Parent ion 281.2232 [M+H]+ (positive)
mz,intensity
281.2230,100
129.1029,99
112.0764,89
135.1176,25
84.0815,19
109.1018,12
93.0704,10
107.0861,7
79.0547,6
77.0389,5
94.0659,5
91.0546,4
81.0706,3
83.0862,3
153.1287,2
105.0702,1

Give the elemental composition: C16H28N2O2. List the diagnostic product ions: 84.0815 = tetrahydropyridinium (piperidine type). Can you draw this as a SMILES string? CC(CC(=O)N1CCC(C(N)=O)CC1)C1CCCCC1. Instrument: Bruker timsTOF Pro 2. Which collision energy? stepped 20/40/60 eV. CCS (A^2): 171.9.
